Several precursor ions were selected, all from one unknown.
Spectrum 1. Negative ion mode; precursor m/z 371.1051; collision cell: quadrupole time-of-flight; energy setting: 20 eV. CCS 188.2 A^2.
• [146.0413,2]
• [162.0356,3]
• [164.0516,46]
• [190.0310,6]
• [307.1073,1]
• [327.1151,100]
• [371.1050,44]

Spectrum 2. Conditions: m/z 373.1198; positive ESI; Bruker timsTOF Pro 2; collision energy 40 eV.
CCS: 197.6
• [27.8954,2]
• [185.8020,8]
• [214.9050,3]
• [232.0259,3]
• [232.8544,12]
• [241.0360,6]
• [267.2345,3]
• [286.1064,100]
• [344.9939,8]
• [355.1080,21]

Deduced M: 372.1124 from 371.1051 as [M-H]-; 372.1125 from 373.1198 as [M+H]+.
Chemical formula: C19H17FN2O5
What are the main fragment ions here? from the [M-H]- precursor, 327.1151 C18H16FN2O3-, 190.0310 C10H5FNO2-, 164.0516 C9H7FNO-, 162.0356 C9H5FNO-
Resolved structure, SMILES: COc1ccc(CNC(=O)C2CC(=O)Nc3cc(F)ccc32)cc1C(=O)O
